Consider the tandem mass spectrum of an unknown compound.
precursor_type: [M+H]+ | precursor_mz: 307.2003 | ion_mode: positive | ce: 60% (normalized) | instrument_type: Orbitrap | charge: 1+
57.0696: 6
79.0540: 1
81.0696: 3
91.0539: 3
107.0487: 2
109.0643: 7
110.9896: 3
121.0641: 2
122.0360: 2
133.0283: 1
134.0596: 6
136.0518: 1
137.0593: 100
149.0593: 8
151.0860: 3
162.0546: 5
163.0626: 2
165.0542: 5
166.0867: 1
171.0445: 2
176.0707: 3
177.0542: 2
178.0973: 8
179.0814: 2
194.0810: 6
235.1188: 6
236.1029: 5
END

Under [M+H]+, neutral M equals 307.2003 - 1.0073 = 306.1930 Da.
5 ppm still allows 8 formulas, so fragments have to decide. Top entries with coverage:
C10H23FN8O2 +0.7 ppm, 15%
C12H27ClN6O -1.5 ppm, 72%
C17H26N2O3 -4.3 ppm, 90%
C13H22N8O +4.5 ppm, 21%
We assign C17H26N2O3, which fits the MS/MS peaks best (-4.3 ppm; RDBE = 6).
Top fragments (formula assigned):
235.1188 C13H17NO3+, loss of C4H10N
194.0810 C10H12NO3+, loss of C7H15N
149.0593 C9H9O2+, loss of C8H18N2O
137.0593 C8H9O2+, loss of C9H18N2O
134.0596 C8H8NO+, loss of C9H19NO2
109.0643 C7H9O+, loss of C10H18N2O2
57.0696 C4H9+, loss of C13H18N2O3; butyl cation
Substructures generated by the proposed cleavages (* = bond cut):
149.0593 *COc1c(C*)cccc1OC
134.0596 *NCc1cccc(OC)c1*
109.0643 *c1cccc(OC)c1*
57.0696 *C(C)(C)C
The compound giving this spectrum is N-tert-butyl-2-{2-[(cyclopropylamino)methyl]-6-methoxyphenoxy}acetamide, C17H26N2O3, SMILES COc1cccc(CNC2CC2)c1OCC(=O)NC(C)(C)C.
